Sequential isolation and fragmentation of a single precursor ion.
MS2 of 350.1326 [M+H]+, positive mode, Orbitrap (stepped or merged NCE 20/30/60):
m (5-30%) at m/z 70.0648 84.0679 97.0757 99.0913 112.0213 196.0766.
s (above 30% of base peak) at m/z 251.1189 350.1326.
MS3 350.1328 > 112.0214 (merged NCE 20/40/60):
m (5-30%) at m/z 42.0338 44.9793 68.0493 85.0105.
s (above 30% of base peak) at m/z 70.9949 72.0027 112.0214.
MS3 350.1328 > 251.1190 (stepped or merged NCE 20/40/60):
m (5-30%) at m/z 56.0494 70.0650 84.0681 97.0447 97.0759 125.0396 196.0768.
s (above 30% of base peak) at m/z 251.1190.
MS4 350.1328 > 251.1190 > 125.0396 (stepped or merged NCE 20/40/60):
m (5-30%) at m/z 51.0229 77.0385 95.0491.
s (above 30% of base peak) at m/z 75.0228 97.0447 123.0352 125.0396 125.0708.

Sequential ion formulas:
C17H21FN3O2S+ -(C12H15FN2O2)-> C5H6NS+
C17H21FN3O2S+ -(C4H5NS)-> C13H16FN2O2+ -(C6H10N2O)-> C7H6FO+
Formula: C17H20FN3O2S
Smiles: Cc1csc(CN2CCN(C(=O)COc3ccccc3F)CC2)n1
